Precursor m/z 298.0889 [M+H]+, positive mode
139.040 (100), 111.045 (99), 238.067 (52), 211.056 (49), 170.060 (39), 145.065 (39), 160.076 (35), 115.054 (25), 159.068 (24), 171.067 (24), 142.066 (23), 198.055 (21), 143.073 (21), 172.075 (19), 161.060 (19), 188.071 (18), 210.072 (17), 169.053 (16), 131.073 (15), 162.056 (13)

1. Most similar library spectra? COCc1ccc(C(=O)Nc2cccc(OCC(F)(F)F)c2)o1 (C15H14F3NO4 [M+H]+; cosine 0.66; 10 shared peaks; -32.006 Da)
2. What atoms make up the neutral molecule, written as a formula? C14H13F2NO4
3. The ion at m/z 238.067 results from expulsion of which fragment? C2H4O2
4. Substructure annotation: amide; methoxy; benzene ring; furan
5. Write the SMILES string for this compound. COCc1ccc(C(=O)Nc2cccc(OC(F)F)c2)o1
6. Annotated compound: N-[3-(difluoromethoxy)phenyl]-5-(methoxymethyl)furan-2-carboxamide
7. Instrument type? Bruker timsTOF Pro 2
8. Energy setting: 40 eV
9. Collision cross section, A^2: 167.8
